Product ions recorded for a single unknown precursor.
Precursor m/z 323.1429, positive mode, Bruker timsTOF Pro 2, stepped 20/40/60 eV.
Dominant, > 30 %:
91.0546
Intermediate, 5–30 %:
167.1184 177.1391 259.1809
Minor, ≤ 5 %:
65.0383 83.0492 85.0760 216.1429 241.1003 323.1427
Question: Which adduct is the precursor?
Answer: [M+H]+
Question: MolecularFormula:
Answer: C16H22N2O3S
Question: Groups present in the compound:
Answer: amide; sulfonamide; benzene ring; piperazine
Question: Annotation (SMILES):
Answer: C1CCC1C(=O)N1CCN(S(=O)(=O)Cc2ccccc2)CC1
